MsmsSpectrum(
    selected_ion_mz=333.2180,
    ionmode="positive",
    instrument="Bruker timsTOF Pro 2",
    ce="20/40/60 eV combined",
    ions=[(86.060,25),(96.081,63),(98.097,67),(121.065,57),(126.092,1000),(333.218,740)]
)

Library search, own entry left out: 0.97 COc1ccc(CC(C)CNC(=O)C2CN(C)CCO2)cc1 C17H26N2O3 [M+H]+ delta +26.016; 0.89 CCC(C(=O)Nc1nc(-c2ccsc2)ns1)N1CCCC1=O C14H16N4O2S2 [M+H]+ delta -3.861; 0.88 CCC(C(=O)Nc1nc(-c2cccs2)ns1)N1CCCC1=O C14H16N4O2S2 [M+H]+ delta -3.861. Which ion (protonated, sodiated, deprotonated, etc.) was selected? [M+H]+. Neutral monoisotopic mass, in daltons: 332.2100. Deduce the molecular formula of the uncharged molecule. C19H28N2O3. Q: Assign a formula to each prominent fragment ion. 126.092 C7H12NO+; 121.065 C8H9O+; 98.097 C6H12N+; 96.081 C6H10N+. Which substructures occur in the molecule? amide, tertiary amine, benzene ring, morpholine. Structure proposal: c1(OC(C)C)ccc(CCNC(=O)C2(N3CCOCC3)CC2)cc1.
